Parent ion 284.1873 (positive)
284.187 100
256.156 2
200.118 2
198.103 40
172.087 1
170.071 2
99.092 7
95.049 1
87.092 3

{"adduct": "[M+H]+", "candidate_formulas": "C16H21N5 (+1.2 ppm), C13H22FN5O (-2.9 ppm), C8H25N7O2S (+3.5 ppm); 4 CHNOPSFCl formulas within 5 ppm", "formula": "C16H21N5", "smiles": "c1ccc2nc(N3CCC(N4CCNCC4)C3)cnc2c1", "instrument": "Orbitrap ID-X", "collision_energy": "NCE 20"}
